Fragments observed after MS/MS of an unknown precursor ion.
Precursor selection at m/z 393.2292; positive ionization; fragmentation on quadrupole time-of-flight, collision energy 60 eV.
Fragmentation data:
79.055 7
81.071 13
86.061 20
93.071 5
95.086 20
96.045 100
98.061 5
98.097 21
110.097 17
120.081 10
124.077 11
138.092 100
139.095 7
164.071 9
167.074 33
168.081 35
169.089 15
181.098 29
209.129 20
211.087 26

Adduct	[M+H]+
Neutral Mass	392.2212
Formula	C23H28N4O2
Rdbe	12
Smiles	O=C(NCc1cccc(-c2cccnc2)c1)N1CCCC(N2CCCC2=O)CC1
